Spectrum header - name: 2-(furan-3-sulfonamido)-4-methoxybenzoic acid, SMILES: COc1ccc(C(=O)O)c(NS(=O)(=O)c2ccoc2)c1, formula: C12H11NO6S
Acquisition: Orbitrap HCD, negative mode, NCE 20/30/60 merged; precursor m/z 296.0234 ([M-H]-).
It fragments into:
mass       Rel. Int.  annotation
296.023    1.00       C12H10NO6S-
252.033    0.54       C11H10NO4S-
144.045    0.39
173.047    0.32
150.055    0.13       C8H8NO2-
63.962     0.06       O2S-
145.053    0.06
121.053    0.05       C7H7NO-
100.970    0.04       C3HO2S-
208.007    0.04       C9H6NO3S-
67.018     0.04       C4H3O-
237.009    0.03       C10H7NO4S-
